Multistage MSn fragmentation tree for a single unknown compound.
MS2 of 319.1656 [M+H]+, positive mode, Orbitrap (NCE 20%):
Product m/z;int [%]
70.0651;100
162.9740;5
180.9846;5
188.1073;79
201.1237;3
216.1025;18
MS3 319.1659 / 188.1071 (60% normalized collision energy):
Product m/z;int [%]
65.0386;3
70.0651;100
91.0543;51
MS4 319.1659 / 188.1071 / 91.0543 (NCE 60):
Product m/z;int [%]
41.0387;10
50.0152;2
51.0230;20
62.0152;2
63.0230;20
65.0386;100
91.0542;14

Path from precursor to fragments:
C17H23N2O4+, minus C5H9NO3 gives C12H14NO+, minus C5H7NO gives C7H7+
Molecular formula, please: C17H22N2O4. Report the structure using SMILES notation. CCOC(=O)CNC(=O)C1CCCN1C(=O)Cc1ccccc1. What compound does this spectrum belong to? Noopept.
